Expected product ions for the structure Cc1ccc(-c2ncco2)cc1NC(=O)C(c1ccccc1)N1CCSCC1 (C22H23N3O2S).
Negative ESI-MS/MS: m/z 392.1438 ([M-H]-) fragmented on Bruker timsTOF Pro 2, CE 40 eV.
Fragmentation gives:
118.066 100 C8H8N-
132.083 31 C9H10N-
164.056 10 C9H10NS-
164.058 14
CCS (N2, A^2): 202.1
